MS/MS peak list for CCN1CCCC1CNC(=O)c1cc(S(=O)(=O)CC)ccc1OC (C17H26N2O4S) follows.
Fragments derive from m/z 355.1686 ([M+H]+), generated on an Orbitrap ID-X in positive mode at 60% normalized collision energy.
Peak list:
• 112.1117: I = 100
• 227.0375: I = 31
• 84.0804: I = 30
• 58.0649: I = 24
• 199.0059: I = 17
• 98.0961: I = 15
• 134.0360: I = 6
• 56.0492: I = 3
• 110.0962: I = 2
• 55.0540: I = 2
